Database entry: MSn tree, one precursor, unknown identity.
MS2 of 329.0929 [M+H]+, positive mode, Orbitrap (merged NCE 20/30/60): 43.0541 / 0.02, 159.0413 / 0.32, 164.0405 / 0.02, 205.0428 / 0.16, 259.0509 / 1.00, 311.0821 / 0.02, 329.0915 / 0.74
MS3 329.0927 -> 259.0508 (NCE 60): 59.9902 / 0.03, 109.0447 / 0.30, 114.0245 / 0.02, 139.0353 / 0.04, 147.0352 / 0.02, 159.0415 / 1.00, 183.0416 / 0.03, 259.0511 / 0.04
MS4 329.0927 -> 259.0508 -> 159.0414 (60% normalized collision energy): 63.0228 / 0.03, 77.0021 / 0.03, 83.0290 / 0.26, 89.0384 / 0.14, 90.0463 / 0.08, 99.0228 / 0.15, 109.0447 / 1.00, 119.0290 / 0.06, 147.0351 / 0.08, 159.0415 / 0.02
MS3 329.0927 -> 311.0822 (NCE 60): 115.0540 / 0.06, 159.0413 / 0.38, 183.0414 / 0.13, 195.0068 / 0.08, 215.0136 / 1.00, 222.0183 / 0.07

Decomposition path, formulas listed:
C15H16F3N2OS+ -(C4H6O)-> C11H10F3N2S+ -(C3H4N2S)-> C8H6F3+
C15H16F3N2OS+ -(H2O)-> C15H14F3N2S+
formula: C15H15F3N2OS
smiles: CC(C)C(=O)Nc1ncc(Cc2cccc(C(F)(F)F)c2)s1
